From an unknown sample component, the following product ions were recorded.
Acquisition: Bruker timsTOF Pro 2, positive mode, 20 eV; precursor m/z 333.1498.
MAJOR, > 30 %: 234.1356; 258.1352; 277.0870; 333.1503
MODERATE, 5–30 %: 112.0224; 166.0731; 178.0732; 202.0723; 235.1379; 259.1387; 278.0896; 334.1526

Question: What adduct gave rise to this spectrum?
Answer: [M+H]+
Question: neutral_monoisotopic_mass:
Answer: 332.1419
Question: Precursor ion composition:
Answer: C15H21N6OS+
Question: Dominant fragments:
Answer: 277.0870 C11H13N6OS+, 234.1356 C11H16N5O+, 202.0723 C9H8N5O+, 178.0732 C7H8N5O+, 166.0731 C6H8N5O+, 112.0224 C5H6NS+
Question: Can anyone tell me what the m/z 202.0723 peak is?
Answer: C9H8N5O+
Question: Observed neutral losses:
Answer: C4H8 (butene) to 277.0870
Question: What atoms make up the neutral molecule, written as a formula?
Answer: C15H20N6OS
Question: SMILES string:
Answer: Cc1ncc(CN(C)c2nc3c(cnn3C(C)(C)C)c(=O)[nH]2)s1
